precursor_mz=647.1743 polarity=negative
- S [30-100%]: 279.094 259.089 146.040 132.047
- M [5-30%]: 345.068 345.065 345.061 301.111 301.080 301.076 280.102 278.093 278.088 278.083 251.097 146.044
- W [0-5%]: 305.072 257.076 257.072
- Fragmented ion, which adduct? [2M-H]-
- Top-ranked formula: C18H13FN2O3
- Which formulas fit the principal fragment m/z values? 279.094 C17H12FN2O-, 257.072 C17H9N2O-
- Identify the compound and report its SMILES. O=C(O)Cc1cccc(NC(=O)c2cc(F)cc3cccnc23)c1
- Instrument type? Bruker timsTOF Pro 2
- Which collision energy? 60 eV
- Collision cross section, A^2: 224.7
